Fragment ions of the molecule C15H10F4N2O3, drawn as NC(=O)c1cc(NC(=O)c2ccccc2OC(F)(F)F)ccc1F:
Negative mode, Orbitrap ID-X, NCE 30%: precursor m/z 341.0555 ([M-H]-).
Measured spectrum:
{"msms": [[41.9981,57],[84.9903,100],[153.0466,8],[159.0196,7],[179.0258,18],[341.0554,9]]}
